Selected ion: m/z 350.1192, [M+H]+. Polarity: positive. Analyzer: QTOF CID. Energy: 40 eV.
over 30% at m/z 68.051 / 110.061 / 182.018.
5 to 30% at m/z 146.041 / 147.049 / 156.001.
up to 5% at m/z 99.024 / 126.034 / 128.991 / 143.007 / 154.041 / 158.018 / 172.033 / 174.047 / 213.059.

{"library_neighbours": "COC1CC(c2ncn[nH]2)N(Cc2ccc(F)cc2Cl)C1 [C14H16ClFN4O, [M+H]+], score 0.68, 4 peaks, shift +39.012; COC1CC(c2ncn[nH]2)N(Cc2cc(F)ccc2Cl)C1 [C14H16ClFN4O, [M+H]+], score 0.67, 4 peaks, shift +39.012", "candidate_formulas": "C14H22ClFN3O2P (-0.8 ppm), C11H17F2N7O2S (-3.8 ppm), C16H17ClFN5O (+3.9 ppm), C13H27Cl2FNO2P (-6.1 ppm); 85 CHNOPSFCl formulas within 10 ppm", "formula": "C16H17ClFN5O", "fragments": "110.061 C6H8NO+; 68.051 C4H6N+", "rdbe": "10", "groups": "tertiary amine, benzene ring, aryl fluoride, aryl chloride", "smiles": "Cc1noc(C)c1CN(C)Cc1cn(-c2ccc(F)c(Cl)c2)nn1"}
